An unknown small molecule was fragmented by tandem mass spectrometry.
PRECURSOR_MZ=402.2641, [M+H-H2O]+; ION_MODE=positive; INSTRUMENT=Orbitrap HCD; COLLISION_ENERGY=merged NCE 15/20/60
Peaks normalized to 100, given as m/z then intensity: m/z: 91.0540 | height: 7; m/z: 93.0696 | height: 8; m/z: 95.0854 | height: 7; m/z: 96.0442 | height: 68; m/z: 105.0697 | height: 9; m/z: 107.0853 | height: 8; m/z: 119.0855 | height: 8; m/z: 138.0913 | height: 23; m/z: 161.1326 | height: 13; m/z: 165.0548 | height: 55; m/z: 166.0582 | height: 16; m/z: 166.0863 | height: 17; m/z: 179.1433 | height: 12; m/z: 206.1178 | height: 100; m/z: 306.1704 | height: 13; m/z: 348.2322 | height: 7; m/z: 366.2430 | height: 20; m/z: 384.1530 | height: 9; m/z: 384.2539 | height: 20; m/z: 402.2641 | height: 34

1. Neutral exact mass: 419.2672
2. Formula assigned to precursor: C24H36NO4+
3. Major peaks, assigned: 384.2539 C24H34NO3+, 366.2430 C24H32NO2+, 96.0442 C5H6NO+
4. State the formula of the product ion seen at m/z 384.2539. C24H34NO3+
5. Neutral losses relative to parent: H2O (water) to 384.2539, H4O2 (two waters) to 366.2430
6. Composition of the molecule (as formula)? C24H37NO5
7. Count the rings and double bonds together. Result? 7
8. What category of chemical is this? Alkaloids and derivatives > Cytochalasans > Aspochalasins
9. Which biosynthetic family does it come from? Alkaloids / Pseudoalkaloids / Cytochalasan alkaloids
10. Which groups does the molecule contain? lactam; ketone; alcohol
11. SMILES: CC1=CC2C=C(C)C(C)C3C(CC(C)C)NC(=O)C23C(=O)CC(O)C(O)C(O)CC1
